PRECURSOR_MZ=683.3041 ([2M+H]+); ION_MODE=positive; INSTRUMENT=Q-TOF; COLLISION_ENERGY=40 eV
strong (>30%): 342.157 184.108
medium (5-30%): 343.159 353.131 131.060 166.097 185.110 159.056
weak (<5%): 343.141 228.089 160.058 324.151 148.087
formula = C17H19N5O3
smiles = Cc1nnc(C2CN(C(=O)Cc3ccc4cn[nH]c4c3)CC(C)O2)o1
